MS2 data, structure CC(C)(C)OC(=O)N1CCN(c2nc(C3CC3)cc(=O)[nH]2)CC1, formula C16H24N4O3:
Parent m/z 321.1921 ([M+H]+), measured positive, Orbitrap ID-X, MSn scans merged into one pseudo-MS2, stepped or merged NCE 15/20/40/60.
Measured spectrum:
44.0495 <0.07> = C2H6N+, 57.0698 <0.06> = C4H9+, 65.0385 <0.05>, 68.0494 <0.05> = C4H6N+
69.0446 <0.04> = C3H5N2+, 70.0651 <0.13> = C4H8N+, 82.0650 <0.05> = C5H8N+, 93.0334 <0.04>
110.0599 <0.12> = C6H8NO+, 135.0552 <0.07> = C7H7N2O+, 136.0756 <0.05> = C8H10NO+, 152.0818 <0.08> = C7H10N3O+
178.0975 <1.00> = C9H12N3O+, 221.1397 <0.82> = C11H17N4O+, 265.1296 <0.91> = C12H17N4O3+, 321.1919 <0.07> = C16H25N4O3+
